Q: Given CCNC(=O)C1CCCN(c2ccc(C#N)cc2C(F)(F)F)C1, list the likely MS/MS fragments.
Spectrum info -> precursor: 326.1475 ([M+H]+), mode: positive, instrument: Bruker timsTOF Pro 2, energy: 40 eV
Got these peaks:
179.042[7];185.051[5];187.068[2];193.077[4];197.033[16];199.048[5];205.058[8];207.073[2];211.048[2];213.064[13];213.083[5];225.064[13];233.089[11];235.104[6];253.096[100]
